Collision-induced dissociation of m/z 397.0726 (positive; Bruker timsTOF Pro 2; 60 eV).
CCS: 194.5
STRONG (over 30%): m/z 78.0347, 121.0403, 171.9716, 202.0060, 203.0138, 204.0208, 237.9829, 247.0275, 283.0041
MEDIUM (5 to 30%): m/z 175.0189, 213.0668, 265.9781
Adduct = [M+H]+
Formula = C18H18Cl2N2O4
Fragments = 283.0041 C12H9Cl2N2O2+; 247.0275 C12H8ClN2O2+; 237.9829 C11H6Cl2NO+; 204.0208 C11H7ClNO+; 78.0347 C5H4N+
Rdbe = 10
Name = 4-{[6-(2,3-dichlorophenoxy)pyridin-3-yl]formamido}-4-methylpentanoic acid
Smiles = c1nc(Oc2cccc(Cl)c2Cl)ccc1C(=O)NC(C)(C)CCC(=O)O
